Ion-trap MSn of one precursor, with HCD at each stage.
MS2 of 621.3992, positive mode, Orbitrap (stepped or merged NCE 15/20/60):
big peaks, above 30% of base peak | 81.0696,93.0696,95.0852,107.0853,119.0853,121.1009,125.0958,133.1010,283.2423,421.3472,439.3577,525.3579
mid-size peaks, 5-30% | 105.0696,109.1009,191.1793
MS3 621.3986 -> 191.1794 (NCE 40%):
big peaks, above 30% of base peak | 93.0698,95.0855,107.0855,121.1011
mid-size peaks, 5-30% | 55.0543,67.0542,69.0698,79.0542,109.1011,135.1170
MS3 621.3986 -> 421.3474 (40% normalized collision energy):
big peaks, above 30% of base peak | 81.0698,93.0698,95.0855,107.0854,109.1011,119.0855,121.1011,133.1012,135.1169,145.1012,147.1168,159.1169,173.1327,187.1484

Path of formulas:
C35H57O9+ -(C21H34O9)-> C14H23+
C35H57O9+ -(C5H12O8)-> C30H45O+
1. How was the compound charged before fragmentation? [M+H]+
2. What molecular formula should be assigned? C35H56O9
3. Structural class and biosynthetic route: Terpenoids > Triterpenoids
4. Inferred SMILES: C=C(C)C(O)CCC(C)(O)C1(O)CCC2(C)C1C(OC(C)=O)CC1C3(C)CCC(OC(=O)CC(=O)O)C(C)(C)C3CCC12C
